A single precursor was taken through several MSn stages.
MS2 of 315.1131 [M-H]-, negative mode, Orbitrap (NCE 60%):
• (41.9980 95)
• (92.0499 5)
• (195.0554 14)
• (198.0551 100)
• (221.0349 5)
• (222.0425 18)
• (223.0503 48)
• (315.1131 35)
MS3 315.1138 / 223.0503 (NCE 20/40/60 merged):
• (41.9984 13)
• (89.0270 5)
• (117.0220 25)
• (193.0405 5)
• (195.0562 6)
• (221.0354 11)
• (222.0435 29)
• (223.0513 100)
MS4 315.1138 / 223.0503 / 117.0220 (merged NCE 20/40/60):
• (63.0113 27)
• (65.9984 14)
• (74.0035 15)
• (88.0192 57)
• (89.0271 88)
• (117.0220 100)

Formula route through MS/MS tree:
C20H15N2O2-, minus C7H8 gives C13H7N2O2-, minus C6H4NO gives C7H3NO-
Question: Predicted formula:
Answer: C20H16N2O2
Question: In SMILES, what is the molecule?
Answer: Cc1cccc(C(=O)Nc2ccc(C(=O)c3ccncc3)cc2)c1
